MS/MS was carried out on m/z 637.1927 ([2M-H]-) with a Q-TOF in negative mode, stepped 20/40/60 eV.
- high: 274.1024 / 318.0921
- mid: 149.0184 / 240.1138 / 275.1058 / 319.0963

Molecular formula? C15H17N3O3S. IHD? 9. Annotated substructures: carboxylic acid, amide, piperidine, thiophene, pyrazole. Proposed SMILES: CC1CCN(C(=O)c2ccc(-c3cc[nH]n3)s2)C(C(=O)O)C1.
